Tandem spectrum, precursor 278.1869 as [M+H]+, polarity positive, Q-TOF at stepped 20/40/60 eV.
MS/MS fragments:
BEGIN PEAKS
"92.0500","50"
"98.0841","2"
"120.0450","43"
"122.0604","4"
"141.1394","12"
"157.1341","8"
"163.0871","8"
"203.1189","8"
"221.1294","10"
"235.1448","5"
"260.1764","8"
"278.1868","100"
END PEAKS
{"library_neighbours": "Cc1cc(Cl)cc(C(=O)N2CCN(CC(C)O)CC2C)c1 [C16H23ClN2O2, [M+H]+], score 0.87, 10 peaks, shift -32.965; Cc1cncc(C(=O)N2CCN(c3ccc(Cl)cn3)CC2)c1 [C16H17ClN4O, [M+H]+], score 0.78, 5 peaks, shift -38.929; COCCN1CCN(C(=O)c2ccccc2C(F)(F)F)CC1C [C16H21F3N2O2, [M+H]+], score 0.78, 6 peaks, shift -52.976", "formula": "C15H23N3O2", "fragments": "260.1764 C15H22N3O+, 221.1294 C12H17N2O2+, 203.1189 C12H15N2O+, 163.0871 C9H11N2O+, 157.1341 C8H17N2O+, 141.1394 C8H17N2+, 120.0450 C7H6NO+, 92.0500 C6H6N+", "smiles": "Cc1cncc(C(=O)N2CCN(CC(C)O)CC2C)c1"}
